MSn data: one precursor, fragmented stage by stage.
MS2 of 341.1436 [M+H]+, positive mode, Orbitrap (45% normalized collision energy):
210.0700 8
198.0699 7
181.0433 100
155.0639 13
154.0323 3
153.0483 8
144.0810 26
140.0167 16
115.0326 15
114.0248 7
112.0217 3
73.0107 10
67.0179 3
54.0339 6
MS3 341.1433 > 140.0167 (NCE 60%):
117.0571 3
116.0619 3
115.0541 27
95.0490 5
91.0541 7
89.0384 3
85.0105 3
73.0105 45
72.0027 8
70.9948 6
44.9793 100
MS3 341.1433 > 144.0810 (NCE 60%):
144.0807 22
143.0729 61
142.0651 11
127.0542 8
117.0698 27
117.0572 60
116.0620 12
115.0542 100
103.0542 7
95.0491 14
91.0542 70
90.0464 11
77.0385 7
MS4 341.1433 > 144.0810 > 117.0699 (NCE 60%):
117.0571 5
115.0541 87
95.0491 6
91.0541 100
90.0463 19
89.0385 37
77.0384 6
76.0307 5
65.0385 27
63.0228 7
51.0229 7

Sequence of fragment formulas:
C18H21N4OS+ -(C12H15N3)-> C6H6NOS+
C18H21N4OS+ -(C8H11N3OS)-> C10H10N+ -(CHN)-> C9H9+
FORMULA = C18H20N4OS
CLASS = Organoheterocyclic compounds > Indoles and derivatives > Indoles
SMILES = Cc1nc(NC2CC2)sc1C(=O)NCCc1c[nH]c2ccccc12
NAME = 2-(cyclopropylamino)-N-[2-(1H-indol-3-yl)ethyl]-4-methyl-1,3-thiazole-5-carboxamide
